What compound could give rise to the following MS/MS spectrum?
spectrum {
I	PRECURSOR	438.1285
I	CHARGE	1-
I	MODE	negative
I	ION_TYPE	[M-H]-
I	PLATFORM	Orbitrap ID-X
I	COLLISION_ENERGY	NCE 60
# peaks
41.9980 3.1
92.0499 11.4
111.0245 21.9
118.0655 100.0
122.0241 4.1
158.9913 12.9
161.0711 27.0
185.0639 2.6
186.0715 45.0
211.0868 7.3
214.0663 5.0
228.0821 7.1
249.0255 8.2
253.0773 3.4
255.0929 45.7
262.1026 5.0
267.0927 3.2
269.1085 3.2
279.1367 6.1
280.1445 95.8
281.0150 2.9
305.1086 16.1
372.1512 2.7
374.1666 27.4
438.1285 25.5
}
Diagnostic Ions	41.9980 = cyanate
Formula	C23H22FN3O3S
Groups	amide; aniline nitrogen; sulfonamide; benzene ring; piperazine; aryl fluoride
Smiles	O=C(c1cccc(NS(=O)(=O)c2cccc(F)c2)c1)N1CCN(c2ccccc2)CC1
